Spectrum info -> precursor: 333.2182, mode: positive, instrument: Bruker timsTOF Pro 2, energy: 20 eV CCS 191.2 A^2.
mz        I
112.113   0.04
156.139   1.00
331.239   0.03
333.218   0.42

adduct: [M+H]+
candidate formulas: C16H29FN2O4 (-0.6 ppm), C17H33O4P (-2.2 ppm), C19H28N2O3 (+2.8 ppm), C13H29N6O2P (+5.9 ppm), C14H26F2N6O (-8.1 ppm); 18 CHNOPSFCl formulas within 10 ppm
formula: C19H28N2O3
precursor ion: C19H29N2O3+
groups: amide, secondary amine, benzene ring
smiles: CC(C)C(NC1CCOCC1)C(=O)Nc1ccc2c(c1)CCCO2
